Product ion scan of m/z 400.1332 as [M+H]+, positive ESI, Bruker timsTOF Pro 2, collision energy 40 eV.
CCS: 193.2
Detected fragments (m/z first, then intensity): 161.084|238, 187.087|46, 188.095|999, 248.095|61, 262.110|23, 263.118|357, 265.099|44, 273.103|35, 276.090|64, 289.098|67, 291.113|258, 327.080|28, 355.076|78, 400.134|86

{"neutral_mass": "399.1253", "precursor_ion": "C20H22N3O4S+", "fragments": "355.076 C18H15N2O4S+, 188.095 C11H12N2O+, 187.087 C11H11N2O+", "neutral_losses": "C2H7N (dimethylamine or ethylamine) to 355.076", "formula": "C20H21N3O4S", "rdbe": "12", "groups": "amide, aniline nitrogen, sulfonamide, benzene ring, pyridine", "name": "3-[(2-ethyl-4-oxo-1,4-dihydroquinolin-6-yl)sulfamoyl]-N,N-dimethylbenzamide", "smiles": "CCc1cc(=O)c2cc(NS(=O)(=O)c3cccc(C(=O)N(C)C)c3)ccc2[nH]1"}
